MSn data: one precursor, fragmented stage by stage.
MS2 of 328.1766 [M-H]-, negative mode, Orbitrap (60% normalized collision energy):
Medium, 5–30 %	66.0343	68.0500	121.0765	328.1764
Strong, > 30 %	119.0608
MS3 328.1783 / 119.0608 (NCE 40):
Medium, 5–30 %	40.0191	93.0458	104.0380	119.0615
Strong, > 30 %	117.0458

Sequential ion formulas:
C17H22N5O2-, minus C10H15N3O2 gives C7H7N2-
Q: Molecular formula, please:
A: C17H23N5O2
Q: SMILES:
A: Cn1nc(C2CCCOC2)cc1NC(=O)c1cnc2n1CCCC2
